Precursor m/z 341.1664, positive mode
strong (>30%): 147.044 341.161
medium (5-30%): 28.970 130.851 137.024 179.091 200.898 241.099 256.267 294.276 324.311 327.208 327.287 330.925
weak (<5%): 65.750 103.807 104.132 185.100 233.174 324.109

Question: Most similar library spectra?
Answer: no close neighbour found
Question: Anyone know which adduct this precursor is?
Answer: [M+H]+
Question: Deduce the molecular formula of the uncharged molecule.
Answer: C20H21FN2O2
Question: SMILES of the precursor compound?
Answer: O=C(c1ccc2c(c1)CCO2)N1CCC(Nc2ccc(F)cc2)CC1
Question: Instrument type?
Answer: Bruker timsTOF Pro 2
Question: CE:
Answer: stepped 20/40/60 eV
Question: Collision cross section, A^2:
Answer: 209.1
